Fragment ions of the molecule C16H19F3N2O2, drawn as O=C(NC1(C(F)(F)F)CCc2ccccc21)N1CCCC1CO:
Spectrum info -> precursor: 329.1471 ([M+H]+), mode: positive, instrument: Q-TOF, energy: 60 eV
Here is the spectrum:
165.051: 100; 164.043: 52; 145.045: 65; 125.039: 8; 116.062: 19; 115.055: 27; 102.092: 30; 84.081: 56
